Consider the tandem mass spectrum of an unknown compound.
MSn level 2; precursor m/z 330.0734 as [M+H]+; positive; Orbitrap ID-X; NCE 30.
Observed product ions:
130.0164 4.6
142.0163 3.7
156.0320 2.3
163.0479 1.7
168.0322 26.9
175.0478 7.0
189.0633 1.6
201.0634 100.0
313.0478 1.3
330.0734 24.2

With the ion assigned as [M+H]+, the free molecule has mass 330.0734 - 1.0073 = 329.0661.
Of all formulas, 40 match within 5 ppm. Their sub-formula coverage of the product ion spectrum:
C8H8F5N7O2 +0.5 ppm, 100%
C16H15N3OS2 +1.4 ppm, 100%
C13H11ClF3N5 +1.9 ppm, 100%
Explained-intensity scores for C13H11ClF3N5 and C8H8F5N7O2 are indistinguishable; the molecular formula is C13H11ClF3N5 (+1.9 ppm, RDBE 9).
Can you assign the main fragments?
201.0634 C9H8F3N2+, loss of C4H4ClN3
175.0478 C7H6F3N2+, loss of C6H6ClN3
168.0322 C7H7ClN3+, loss of C6H5F3N2
142.0163 C5H5ClN3+, loss of C8H7F3N2
130.0164 C4H5ClN3+, loss of C9H7F3N2
Interpreted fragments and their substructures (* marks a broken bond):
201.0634 *C1CN(c2cc(C(F)(F)F)ccn2)C1
168.0322 *CC(C*)Nc1ncc(Cl)cn1
142.0163 *C(*)Nc1ncc(Cl)cn1
130.0164 *Nc1ncc(Cl)cn1
Compound: FC(F)(F)c1ccnc(N2CC(Nc3ncc(Cl)cn3)C2)c1; Formula: C13H11ClF3N5
